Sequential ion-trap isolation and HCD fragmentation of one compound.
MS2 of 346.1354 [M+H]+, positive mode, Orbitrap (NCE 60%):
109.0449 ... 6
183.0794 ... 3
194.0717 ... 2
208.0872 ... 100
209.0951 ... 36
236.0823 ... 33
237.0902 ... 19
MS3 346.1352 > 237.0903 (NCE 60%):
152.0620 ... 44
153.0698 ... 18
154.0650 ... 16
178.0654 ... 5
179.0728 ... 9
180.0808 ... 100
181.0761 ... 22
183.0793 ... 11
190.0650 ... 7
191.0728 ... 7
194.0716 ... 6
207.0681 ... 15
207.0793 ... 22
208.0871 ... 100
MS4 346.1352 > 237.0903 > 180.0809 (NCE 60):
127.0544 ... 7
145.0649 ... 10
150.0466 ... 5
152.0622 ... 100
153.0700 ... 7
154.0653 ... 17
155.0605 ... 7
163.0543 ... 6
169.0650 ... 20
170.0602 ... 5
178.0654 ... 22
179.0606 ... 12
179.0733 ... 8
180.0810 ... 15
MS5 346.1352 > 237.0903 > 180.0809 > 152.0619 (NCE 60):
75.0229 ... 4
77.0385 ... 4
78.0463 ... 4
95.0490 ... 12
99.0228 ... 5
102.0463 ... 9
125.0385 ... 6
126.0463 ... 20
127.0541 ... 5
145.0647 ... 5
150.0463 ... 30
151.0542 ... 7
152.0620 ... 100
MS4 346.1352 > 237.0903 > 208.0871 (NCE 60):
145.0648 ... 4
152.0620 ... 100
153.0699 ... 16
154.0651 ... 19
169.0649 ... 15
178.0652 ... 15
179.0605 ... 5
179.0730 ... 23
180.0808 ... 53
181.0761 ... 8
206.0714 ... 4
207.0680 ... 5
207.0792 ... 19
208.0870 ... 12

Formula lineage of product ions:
C21H17FN3O+ -(C7H6F)-> C14H11N3O+ -(CHO)-> C13H10N3+
Which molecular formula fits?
C21H16FN3O
Structure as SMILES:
Fc1ccc(COc2cccc(-c3[nH]ncc3-c3ccncc3)c2)cc1
Exam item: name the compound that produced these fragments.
LolCDE-IN-1
